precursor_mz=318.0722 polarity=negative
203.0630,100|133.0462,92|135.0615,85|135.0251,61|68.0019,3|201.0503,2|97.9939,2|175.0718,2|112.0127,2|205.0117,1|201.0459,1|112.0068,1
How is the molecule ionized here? [M-H]-. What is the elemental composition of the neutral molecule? C15H14FN3O2S. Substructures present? amide; benzene ring; thiazole; aryl fluoride. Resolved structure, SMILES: NC(=O)Cc1csc(NC(=O)C2(c3ccc(F)cc3)CC2)n1. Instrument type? Bruker timsTOF Pro 2. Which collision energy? 60 eV. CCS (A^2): 176.6.
